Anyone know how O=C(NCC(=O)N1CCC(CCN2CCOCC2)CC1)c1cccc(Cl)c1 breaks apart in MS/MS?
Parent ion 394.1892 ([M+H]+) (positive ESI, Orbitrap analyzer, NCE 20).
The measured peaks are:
(112.1120, 680) (C7H14N+), (196.0160, 71) (C9H7ClNO2+), (199.1804, 569) (C11H23N2O+), (394.1886, 1000) (C20H29ClN3O3+)
